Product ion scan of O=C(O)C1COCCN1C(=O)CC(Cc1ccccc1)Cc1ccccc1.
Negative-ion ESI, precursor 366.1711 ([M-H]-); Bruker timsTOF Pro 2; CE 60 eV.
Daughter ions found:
strong (>30%): 91.0552 [C7H7-] 130.0513 [C5H8NO3-] 143.0501 [C10H7O-]
medium (5-30%): 117.0716 [C9H9-]
weak (<5%): 115.0557 [C9H7-]
